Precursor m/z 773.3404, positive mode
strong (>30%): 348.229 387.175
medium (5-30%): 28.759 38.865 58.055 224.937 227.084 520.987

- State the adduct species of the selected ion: [2M+H]+
- Formula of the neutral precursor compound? C21H26N2O3S
- Substructures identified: amide; sulfone; benzene ring; pyridine
- Structure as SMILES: C1C(N(Cc2cccnc2)C(=O)CC(C)(C)c2ccccc2)CCS1(=O)=O
- MS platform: Bruker timsTOF Pro 2
- Energy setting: 40 eV
- Collision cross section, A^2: 261.9
